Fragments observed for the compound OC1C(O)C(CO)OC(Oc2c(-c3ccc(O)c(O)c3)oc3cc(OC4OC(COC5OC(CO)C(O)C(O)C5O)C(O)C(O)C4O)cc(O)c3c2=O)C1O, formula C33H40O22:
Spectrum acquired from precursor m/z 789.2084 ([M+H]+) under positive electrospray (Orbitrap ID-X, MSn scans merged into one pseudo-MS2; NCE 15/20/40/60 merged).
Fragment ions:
Product m/z,relative abundance,assignment
85.0281,51,C4H5O2+
137.0232,50,C7H5O3+
153.0181,61,C7H5O4+
165.0182,42,
229.0496,69,
257.0444,60,C14H9O5+
303.0499,999,C15H11O7+
465.1026,567,C21H21O12+
